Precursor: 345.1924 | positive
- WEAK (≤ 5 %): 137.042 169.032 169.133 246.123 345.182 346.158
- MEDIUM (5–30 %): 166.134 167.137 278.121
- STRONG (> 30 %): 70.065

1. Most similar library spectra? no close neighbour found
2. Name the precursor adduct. [M+H]+
3. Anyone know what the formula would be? C18H24N4O3
4. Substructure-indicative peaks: 70.065 = pyrrolinium (proline/pyrrolidine immonium)
5. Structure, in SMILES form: C1CCC(c2nc(-c3ccccc3OC)no2)N1C(=O)NCC(C)C
6. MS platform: Orbitrap ID-X
7. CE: NCE 30%
